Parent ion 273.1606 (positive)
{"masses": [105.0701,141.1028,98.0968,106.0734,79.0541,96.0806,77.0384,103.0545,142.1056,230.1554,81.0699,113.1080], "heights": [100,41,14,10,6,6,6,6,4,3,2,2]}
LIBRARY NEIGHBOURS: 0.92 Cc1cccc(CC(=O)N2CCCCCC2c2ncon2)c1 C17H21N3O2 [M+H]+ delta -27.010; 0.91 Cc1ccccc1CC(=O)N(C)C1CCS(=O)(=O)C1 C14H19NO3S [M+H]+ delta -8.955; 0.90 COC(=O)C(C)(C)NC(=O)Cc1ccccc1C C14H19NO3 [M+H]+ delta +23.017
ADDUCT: [M+H-NH3]+
CANDIDATE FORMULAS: C9H23N9S (+0.6 ppm), C16H23N3O2 (+2.9 ppm), C11H21F2N7 (-9.6 ppm); 10 CHNOPSFCl formulas within 10 ppm
FORMULA: C16H23N3O2
RDBE: 7
NAME: ({1-[2-(3-methylphenyl)acetyl]piperidin-2-yl}methyl)urea
SMILES: Cc1cccc(CC(=O)N2CCCCC2CNC(N)=O)c1
INSTRUMENT: Bruker timsTOF Pro 2
COLLISION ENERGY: 40 eV
CCS: 161.5
